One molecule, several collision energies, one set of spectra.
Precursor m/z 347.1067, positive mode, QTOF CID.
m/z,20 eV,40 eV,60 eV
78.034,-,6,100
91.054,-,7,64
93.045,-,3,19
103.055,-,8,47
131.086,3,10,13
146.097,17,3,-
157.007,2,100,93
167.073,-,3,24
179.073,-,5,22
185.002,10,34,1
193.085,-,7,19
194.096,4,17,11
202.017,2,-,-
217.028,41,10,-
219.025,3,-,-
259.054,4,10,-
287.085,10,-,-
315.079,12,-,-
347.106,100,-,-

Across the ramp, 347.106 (C17H19N2O4S+) is the base peak at the low end and 78.034 (C5H4N+) at the high end.
Q: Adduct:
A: [M+H]+
Q: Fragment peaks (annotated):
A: 315.079 C16H15N2O3S+, 185.002 C6H5N2O3S+, 157.007 C5H5N2O2S+, 146.097 C10H12N+, 131.086 C10H11+, 103.055 C8H7+, 91.054 C7H7+, 78.034 C5H4N+
Q: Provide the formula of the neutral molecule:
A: C17H18N2O4S
Q: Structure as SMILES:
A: COC(=O)c1ccc(S(=O)(=O)NCC2(c3ccccc3)CC2)cn1
Q: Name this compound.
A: methyl 5-{[(1-phenylcyclopropyl)methyl]sulfamoyl}pyridine-2-carboxylate
